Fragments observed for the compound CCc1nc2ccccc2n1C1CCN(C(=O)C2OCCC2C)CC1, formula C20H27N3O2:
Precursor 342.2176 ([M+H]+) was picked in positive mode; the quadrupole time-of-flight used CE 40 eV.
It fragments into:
<peaks>
85.066 [100]
147.092 [48]
84.082 [45]
132.069 [4]
342.218 [3]
</peaks>
Ion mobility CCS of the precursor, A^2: 186.8
